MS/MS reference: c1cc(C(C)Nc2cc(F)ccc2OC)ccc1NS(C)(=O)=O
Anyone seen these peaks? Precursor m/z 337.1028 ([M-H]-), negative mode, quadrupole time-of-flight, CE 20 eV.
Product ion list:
(196.044,999) "C9H10NO2S-"; (337.104,499) "C16H18FN2O3S-"; (140.052,163) "C7H7FNO-"; (125.028,121)
